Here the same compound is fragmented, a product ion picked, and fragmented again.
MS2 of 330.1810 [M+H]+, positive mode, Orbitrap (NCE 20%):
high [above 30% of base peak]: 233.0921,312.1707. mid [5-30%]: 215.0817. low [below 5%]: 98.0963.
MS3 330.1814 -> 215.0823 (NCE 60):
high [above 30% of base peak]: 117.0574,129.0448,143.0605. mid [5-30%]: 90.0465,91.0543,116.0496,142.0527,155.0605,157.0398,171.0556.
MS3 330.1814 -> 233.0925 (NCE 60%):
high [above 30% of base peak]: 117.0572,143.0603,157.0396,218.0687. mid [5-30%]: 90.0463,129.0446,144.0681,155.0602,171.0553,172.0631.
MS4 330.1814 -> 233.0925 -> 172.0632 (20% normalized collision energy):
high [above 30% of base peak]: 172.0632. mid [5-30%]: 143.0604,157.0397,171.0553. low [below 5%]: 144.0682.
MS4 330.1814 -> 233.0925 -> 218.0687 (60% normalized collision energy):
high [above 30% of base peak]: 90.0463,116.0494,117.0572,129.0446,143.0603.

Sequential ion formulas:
C18H24N3O3+ -(C6H13NO)-> C12H11N2O2+
{"formula": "C18H23N3O3", "smiles": "c1(OC)ccc(C)cc1-n1ccc(C(=O)N(C)CC(O)C2CC2)n1"}
